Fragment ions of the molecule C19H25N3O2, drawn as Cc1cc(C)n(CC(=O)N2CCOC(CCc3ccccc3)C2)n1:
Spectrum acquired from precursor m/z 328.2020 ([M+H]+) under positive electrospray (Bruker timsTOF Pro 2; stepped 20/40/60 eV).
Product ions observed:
30-100%:
109.0765 [C6H9N2+],328.2025 [C19H26N3O2+]
5-30%:
91.0546 [C7H7+],131.0861 [C10H11+]
0-5%:
68.0500 [C4H6N+],79.0547 [C6H7+],80.0509 [C5H6N+],82.0654 [C5H8N+],129.0699 [C10H9+],155.0822,180.1132 [C9H14N3O+],202.1228 [C13H16NO+],204.1388 [C13H18NO+]
CCS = 178.8
